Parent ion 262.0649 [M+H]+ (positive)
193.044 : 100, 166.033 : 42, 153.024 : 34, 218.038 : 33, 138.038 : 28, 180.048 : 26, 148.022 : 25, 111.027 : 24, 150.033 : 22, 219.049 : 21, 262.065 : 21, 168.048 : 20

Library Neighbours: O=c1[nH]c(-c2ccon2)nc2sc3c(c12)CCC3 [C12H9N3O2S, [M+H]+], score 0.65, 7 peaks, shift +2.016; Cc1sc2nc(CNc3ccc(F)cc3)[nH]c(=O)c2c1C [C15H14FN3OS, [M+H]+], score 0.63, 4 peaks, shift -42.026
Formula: C12H11N3O2S
Smiles: c12c(CC)c(C)sc1nc(-c1ccon1)[nH]c2=O
Name: 5-ethyl-6-methyl-2-(1,2-oxazol-3-yl)-3H,4H-thieno[2,3-d]pyrimidin-4-one
Instrument: Bruker timsTOF Pro 2
Collision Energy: 40 eV
Ccs: 153.6
